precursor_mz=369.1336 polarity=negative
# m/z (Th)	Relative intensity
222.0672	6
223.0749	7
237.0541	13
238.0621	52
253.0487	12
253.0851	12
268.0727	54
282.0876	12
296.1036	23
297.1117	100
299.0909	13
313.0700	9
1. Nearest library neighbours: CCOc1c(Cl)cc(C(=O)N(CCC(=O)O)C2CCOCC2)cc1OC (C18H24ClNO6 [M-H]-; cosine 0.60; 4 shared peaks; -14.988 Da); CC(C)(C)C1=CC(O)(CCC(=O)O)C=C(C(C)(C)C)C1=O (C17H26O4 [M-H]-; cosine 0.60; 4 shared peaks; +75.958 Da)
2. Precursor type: [M-H]-
3. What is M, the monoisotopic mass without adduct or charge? 370.1416
4. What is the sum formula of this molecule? C21H22O6
5. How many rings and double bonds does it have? 11
6. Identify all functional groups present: carboxylic acid, methoxy, benzene ring
7. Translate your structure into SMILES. CCOc1cc2c(C(=O)O)cc3ccc(OC)c(OCC)c3c2cc1OC
8. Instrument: Orbitrap ID-X
9. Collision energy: 30% (normalized)
